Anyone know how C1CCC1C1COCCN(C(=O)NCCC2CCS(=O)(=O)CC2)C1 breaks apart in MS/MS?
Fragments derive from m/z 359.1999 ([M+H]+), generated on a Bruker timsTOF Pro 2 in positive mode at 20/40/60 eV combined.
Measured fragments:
359.201, 103 "C17H31N2O4S+"
182.118, 47 "C10H16NO2+"
156.139, 999 "C9H18NO+"
95.086, 62 "C7H11+"
74.061, 93 "C3H8NO+"
CCS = 179.4
